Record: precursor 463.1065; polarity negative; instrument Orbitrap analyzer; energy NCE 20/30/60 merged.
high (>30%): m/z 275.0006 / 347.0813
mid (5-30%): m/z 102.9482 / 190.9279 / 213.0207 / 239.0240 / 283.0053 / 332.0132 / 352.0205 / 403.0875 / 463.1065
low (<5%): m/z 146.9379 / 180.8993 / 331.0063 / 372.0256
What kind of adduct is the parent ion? [M-H]-
Deduce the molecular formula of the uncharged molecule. C18H18ClF5N6O
Which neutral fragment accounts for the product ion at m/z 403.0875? F3H3
Name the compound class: Pyrimidines and pyrimidine derivatives
Translate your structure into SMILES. CNCCCOc1cc(F)c(-c2c(Cl)nc3ncnn3c2NC(C)C(F)(F)F)c(F)c1
Substance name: Cevipabulin
